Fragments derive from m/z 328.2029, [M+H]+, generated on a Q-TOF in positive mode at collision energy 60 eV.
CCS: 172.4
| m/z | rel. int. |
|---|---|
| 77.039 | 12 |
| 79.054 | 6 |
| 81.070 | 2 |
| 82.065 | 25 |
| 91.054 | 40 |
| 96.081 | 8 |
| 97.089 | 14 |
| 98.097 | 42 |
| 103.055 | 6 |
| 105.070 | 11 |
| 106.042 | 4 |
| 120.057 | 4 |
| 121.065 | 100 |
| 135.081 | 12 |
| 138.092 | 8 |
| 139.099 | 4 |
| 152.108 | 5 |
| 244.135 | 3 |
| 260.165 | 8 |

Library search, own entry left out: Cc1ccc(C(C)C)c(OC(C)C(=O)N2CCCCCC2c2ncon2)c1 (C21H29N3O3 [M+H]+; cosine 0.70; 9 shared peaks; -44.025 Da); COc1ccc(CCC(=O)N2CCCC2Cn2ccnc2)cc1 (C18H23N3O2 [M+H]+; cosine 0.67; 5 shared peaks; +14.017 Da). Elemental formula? C19H25N3O2. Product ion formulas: 121.065 C8H9O+, 98.097 C6H12N+, 91.054 C7H7+. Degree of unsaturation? 9. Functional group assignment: amide, methoxy, benzene ring, piperidine, pyrazole. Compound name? 3-(3-methoxyphenyl)-1-{2-[(1H-pyrazol-1-yl)methyl]piperidin-1-yl}propan-1-one. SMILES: C1CCCN(C(=O)CCc2cccc(OC)c2)C1Cn1cccn1.
